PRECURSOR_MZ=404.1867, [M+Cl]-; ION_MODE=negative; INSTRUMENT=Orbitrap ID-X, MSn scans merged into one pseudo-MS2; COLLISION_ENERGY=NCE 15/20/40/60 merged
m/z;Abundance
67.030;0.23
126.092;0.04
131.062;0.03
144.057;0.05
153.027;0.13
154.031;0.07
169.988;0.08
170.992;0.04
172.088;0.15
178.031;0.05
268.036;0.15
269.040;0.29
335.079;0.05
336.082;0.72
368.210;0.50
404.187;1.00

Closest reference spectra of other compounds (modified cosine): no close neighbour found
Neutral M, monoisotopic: 369.2165
Candidate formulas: C14H33Cl2N7 (-0.4 ppm), C11H29FN9O2P (+1.9 ppm), C20H27N5O2 (+2.2 ppm), C16H35NO6S (-3.3 ppm), C12H31N7O4S (+4.0 ppm); 17 CHNOPSFCl formulas within 5 ppm
Composition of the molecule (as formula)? C20H27N5O2
Annotated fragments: 368.210 C20H26N5O2-, 172.088 C10H10N3-, 144.057 C8H6N3-, 126.092 C7H12NO-, 67.030 C3H3N2-
Output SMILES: CC(CC(=O)NCc1cccnc1-n1ccnc1)NC(=O)C1CCCCC1
